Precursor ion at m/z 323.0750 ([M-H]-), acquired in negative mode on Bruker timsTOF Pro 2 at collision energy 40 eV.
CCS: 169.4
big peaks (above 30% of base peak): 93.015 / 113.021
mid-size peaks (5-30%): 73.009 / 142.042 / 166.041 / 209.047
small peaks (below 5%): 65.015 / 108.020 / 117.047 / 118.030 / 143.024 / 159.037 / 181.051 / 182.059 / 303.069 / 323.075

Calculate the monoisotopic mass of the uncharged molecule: 324.0823. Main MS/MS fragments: 209.047 C11H5N4O-, 166.041 C10H4N3-, 113.021 C6H3F2-, 93.015 C6H2F-, 73.009 C6H-. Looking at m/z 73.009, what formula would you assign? C6H-. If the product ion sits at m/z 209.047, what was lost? C6H4F2. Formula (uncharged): C17H10F2N4O. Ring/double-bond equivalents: 14. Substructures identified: amide, nitrile, benzene ring, pyrazole, aryl fluoride. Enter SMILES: N#Cc1ccc(-n2nccc2NC(=O)c2ccc(F)cc2F)cc1.
